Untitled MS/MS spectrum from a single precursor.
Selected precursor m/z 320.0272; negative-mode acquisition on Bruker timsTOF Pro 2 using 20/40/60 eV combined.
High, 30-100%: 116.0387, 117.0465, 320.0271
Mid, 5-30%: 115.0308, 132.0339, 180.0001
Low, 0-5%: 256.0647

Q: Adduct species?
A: [M-H]-
Q: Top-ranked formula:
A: C14H12ClN3O2S
Q: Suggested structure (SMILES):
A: Cc1cc(Cl)ccc1NS(=O)(=O)c1c[nH]c2ncccc12
